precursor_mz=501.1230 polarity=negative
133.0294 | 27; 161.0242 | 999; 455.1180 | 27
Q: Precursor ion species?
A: [M+HCOO]-
Q: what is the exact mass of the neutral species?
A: 456.1268
Q: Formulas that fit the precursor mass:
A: C20H21ClN8OS (+0.1 ppm), C23H22FN2O5P (-0.5 ppm), C19H23Cl2FN6O2 (+1.0 ppm), C17H16N10O6 (-1.4 ppm), C20H24O12 (-4.3 ppm); 170 CHNOPSFCl formulas within 5 ppm
Q: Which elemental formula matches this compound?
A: C20H24O12
Q: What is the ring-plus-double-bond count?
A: 9
Q: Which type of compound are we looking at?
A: Phenylpropanoids and polyketides > Coumarins and derivatives > Coumarin glycosides
Q: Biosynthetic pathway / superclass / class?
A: Shikimates and Phenylpropanoids / Coumarins / Simple coumarins
Q: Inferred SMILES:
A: OC1COC(OCC2OC(Oc3ccc4ccc(=O)oc4c3)C(O)C(O)C2O)C(O)C1O
Q: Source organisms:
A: Stellera chamaejasme
Q: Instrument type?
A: Orbitrap ID-X
Q: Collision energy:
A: merged NCE 15/20/60
